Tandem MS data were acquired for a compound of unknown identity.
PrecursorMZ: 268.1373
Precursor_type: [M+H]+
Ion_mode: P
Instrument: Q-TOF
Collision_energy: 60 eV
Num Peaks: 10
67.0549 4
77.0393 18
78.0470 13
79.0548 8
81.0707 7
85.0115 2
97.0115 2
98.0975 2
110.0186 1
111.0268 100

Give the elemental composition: C14H21NO2S. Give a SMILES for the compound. C1CCC(CO)(NC(=O)CCc2ccc(C)s2)C1.
